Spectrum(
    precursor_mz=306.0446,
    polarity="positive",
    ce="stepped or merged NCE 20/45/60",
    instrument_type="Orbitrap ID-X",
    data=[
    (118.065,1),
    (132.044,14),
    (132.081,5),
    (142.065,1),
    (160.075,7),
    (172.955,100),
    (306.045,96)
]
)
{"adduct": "[M+H]+", "formula": "C16H13Cl2NO", "smiles": "O=C(c1c(Cl)cccc1Cl)N1CCCc2ccccc21"}
